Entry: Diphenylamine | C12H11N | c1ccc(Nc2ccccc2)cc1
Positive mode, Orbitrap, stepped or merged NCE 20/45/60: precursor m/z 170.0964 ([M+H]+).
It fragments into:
abundant [30-100%] at m/z 93.0570 [C6H7N+]; 170.0964 [C12H12N+].
less abundant [5-30%] at m/z 65.0383; 92.0491 [C6H6N+].
low abundance [0-5%] at m/z 66.0461; 152.0617 [C12H8+]; 153.0697 [C12H9+].
